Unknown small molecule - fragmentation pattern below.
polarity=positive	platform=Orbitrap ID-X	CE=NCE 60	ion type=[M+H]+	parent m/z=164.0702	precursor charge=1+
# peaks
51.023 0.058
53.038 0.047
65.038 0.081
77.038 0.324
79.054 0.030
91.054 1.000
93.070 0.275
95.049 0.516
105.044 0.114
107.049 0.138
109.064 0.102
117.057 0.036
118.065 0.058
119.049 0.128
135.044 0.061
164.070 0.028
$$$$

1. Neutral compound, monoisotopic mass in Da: 163.0633
2. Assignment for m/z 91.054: C7H7+
3. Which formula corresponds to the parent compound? C9H9NO2
4. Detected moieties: carboxylic acid; secondary amine; benzene ring
5. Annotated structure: O=C(O)c1ccc2c(c1)CNC2
6. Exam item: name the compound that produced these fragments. Isoindoline-5-carboxylic acid
